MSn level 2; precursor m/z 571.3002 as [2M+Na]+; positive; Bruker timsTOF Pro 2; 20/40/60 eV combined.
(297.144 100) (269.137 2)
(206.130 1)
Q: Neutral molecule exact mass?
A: 274.1542
Q: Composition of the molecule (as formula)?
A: C13H18N6O
Q: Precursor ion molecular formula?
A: C26H36N12NaO2+
Q: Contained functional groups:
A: alcohol; piperidine; pyrimidine
Q: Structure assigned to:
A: 1-(4-methylpyrimidin-2-yl)-3-[(1H-1,2,3-triazol-1-yl)methyl]piperidin-3-ol
Q: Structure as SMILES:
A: n1(CC2(O)CCCN(c3nccc(C)n3)C2)ccnn1
